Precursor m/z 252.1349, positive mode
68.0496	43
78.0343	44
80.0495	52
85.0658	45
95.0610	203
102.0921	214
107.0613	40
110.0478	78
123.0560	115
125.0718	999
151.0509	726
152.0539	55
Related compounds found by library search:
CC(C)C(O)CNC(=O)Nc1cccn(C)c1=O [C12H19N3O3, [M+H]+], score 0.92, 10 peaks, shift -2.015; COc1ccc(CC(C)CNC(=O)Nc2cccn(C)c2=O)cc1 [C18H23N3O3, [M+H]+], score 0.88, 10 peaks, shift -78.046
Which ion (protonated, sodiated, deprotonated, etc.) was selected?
[M+H]+
Formula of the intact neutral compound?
C12H17N3O3
What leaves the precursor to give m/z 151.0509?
C5H11NO
Q: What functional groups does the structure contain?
urea, pyridine
Any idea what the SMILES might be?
Cn1cccc(NC(=O)NCC2CCCO2)c1=O
Instrument:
Bruker timsTOF Pro 2
Collision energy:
20/40/60 eV combined
CCS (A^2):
152.8
